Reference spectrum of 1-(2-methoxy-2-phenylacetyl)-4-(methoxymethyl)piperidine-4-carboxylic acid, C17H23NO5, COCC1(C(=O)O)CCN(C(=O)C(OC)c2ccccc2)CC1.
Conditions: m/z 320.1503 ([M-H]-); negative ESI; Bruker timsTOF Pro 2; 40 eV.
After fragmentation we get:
strong (>30%): 105.0342 [C7H5O-] 119.0493 [C8H7O-] 172.0970 [C8H14NO3-]
medium (5-30%): 96.0812 [C6H10N-] 117.0348 [C8H5O-] 131.0378 [C8H5NO-] 156.0825 [C11H10N-] 184.1140 [C13H14N-] 244.1323 [C15H18NO2-] 320.1447
weak (<5%): 94.0646 [C6H8N-]
